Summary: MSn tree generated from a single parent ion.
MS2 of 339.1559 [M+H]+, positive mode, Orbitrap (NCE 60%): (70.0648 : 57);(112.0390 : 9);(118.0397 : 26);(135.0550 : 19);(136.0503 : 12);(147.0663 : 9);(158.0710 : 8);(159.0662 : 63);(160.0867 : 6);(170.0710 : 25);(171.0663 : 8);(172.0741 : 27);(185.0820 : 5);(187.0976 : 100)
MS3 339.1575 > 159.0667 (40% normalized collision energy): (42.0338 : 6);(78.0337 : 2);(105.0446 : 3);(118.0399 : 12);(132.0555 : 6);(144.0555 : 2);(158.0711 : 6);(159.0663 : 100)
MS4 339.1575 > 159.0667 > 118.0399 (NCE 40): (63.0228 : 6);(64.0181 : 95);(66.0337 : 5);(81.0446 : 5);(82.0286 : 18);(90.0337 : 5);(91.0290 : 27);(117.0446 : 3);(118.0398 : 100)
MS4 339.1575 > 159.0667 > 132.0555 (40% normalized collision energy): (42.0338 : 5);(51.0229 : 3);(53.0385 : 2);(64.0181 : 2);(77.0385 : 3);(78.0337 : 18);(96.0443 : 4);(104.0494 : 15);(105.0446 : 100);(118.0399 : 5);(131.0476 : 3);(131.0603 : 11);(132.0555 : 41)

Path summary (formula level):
C17H19N6O2+ -(C9H12N2O2)-> C8H7N4+ -(C2H3N)-> C6H4N3+
C17H19N6O2+ -(C9H12N2O2)-> C8H7N4+ -(CHN)-> C7H6N3+
formula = C17H18N6O2
smiles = CNC(=O)c1cc(OC2CCN(c3ncnc4[nH]ccc34)C2)ccn1
